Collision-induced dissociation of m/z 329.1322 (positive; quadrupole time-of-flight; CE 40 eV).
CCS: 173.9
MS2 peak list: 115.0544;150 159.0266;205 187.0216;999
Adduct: [M+H]+
Formula: C18H20N2O2S
Fragments: 187.0216 C11H7OS+, 159.0266 C10H7S+
Smiles: CNC(=O)C1CCCN(C(=O)c2cscc2-c2ccccc2)C1
